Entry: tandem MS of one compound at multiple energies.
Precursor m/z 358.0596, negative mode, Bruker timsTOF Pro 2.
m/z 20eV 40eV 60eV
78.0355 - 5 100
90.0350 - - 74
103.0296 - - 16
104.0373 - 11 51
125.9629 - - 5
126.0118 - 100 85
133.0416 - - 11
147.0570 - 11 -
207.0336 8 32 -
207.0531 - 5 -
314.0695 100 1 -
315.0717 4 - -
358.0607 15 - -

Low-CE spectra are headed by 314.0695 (C16H13ClN3O2-); high-CE spectra are headed by 78.0355 (C5H4N-).
Adduct	[M-H]-
Fragments	314.0695 C16H13ClN3O2-; 207.0336 C10H8ClN2O-; 147.0570 C8H7N2O-; 133.0416 C7H5N2O-; 126.0118 C6H5ClN-; 103.0296 C6H3N2-; 90.0350 C6H4N-; 78.0355 C5H4N-
Formula	C17H14ClN3O4
Smiles	C1CN(c2ccccc2Cl)C(=O)C1NC(=O)c1ccc(C(=O)O)nc1
